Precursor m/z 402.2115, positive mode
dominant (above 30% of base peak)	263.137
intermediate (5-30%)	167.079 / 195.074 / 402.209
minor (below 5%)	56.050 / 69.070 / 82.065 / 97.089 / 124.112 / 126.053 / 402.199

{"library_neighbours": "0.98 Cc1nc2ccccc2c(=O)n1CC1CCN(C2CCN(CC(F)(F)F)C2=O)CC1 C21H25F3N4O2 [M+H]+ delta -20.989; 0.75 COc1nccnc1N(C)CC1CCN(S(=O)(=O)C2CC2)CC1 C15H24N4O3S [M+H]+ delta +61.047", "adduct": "[M+H]+", "candidate_formulas": "C18H26F3N5O2 (+0.9 ppm), C19H31NO8 (-1.9 ppm), C16H37ClN3O2PS (+2.4 ppm), C17H31ClF3N3O2 (-3.7 ppm), C21H25F2N5O (+3.8 ppm); 37 CHNOPSFCl formulas within 5 ppm", "formula": "C18H26F3N5O2", "smiles": "COc1nccnc1N(C)CC1CCN(C2CCN(CC(F)(F)F)C2=O)CC1", "instrument": "Orbitrap ID-X", "collision_energy": "NCE 15/20/60 merged"}
